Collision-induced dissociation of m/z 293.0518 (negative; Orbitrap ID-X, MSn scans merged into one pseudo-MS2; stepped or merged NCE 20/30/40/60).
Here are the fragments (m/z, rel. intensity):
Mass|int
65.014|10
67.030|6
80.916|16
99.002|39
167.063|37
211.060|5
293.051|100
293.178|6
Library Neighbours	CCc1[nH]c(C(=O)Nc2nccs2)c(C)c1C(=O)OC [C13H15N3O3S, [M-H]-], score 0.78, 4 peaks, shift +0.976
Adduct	[M-H]-
Formula	C14H15ClN2OS
Fragments	167.063 C10H12Cl-; 99.002 C3H3N2S-
Class	Benzene and substituted derivatives / Phenylacetamides
Groups	amide, benzene ring, thiazole, aryl chloride
Smiles	CC(C)C(C(=O)Nc1nccs1)c1ccc(Cl)cc1
Name	4-CMTB
